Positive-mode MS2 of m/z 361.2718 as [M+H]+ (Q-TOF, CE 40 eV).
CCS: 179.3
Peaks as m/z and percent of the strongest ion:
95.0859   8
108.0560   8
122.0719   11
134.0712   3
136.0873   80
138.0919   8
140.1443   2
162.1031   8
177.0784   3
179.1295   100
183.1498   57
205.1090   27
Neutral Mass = 360.2638
Precursor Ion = C19H33N6O+
Fragments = 205.1090 C10H13N4O+; 183.1498 C10H19N2O+; 179.1295 C9H15N4+; 136.0873 C7H10N3+; 122.0719 C6H8N3+
Formula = C19H32N6O
Rdbe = 7
Groups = tertiary amine, urea
Smiles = CN(C)CC1CCC(NC(=O)N2CCCN(c3cccnn3)CC2)CC1
